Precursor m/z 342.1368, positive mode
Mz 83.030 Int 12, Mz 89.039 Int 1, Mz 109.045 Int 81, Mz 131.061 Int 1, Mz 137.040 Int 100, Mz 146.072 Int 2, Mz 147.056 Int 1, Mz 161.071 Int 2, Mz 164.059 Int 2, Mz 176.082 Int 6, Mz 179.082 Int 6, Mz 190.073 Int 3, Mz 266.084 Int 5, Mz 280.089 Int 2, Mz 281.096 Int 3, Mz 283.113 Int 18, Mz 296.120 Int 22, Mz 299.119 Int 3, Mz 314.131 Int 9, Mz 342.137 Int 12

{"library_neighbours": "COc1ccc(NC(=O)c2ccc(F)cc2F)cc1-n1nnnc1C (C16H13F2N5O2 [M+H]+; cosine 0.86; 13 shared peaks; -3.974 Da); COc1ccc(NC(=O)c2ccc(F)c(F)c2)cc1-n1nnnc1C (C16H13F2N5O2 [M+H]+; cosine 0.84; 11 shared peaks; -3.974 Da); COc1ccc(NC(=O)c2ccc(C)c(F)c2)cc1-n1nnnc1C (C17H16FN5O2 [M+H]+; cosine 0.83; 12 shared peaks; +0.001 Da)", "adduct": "[M+H]+", "neutral_mass": "341.1288", "formula": "C17H16FN5O2", "precursor_ion": "C17H17FN5O2+", "fragments": "266.084 C14H9FN5+, 137.040 C8H6FO+, 109.045 C7H6F+", "rdbe": "12", "groups": "amide; methoxy; benzene ring; aryl fluoride", "smiles": "COc1ccc(NC(=O)c2cc(F)ccc2C)cc1-n1nnnc1C", "instrument": "Bruker timsTOF Pro 2", "collision_energy": "stepped 20/40/60 eV", "ccs": "187.6"}
